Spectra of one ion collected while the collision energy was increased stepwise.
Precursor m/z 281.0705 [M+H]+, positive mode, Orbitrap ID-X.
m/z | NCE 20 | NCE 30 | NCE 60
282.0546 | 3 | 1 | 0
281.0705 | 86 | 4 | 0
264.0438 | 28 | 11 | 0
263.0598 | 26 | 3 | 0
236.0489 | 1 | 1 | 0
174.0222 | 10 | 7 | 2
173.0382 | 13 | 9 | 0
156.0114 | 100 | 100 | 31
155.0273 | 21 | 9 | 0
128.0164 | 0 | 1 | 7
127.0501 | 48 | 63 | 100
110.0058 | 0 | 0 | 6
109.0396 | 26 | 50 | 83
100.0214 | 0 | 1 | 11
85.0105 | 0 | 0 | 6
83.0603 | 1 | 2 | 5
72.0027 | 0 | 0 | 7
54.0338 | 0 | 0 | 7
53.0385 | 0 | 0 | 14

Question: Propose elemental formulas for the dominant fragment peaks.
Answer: 264.0438 C11H10N3O3S+; 263.0598 C11H11N4O2S+; 173.0382 C6H9N2O2S+; 156.0114 C6H6NO2S+; 155.0273 C6H7N2OS+; 109.0396 C5H5N2O+; 100.0214 C4H6NS+
Question: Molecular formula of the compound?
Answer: C11H12N4O3S
Question: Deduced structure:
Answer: Cc1cc(C(=O)NCc2nc(C)c(C(=O)O)s2)n[nH]1
